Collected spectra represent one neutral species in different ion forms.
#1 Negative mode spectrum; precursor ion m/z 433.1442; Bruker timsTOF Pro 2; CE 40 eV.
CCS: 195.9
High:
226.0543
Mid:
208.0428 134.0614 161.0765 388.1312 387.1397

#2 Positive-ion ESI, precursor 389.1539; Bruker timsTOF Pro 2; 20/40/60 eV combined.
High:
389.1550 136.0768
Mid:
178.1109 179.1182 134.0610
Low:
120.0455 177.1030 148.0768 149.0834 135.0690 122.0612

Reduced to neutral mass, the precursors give 388.1460 from 433.1442 as [M+HCOO]-, 388.1466 from 389.1539 as [M+H]+.
1. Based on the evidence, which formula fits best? C20H24N2O4S
2. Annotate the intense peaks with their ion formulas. from the [M+H]+ precursor, 179.1182 C10H15N2O+, 178.1109 C10H14N2O+, 136.0768 C8H10NO+, 134.0610 C8H8NO+, 120.0455 C7H6NO+
3. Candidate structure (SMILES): CC1(C)Cc2cccc(S(=O)(=O)N3CCN(c4ccccc4O)CC3)c2O1
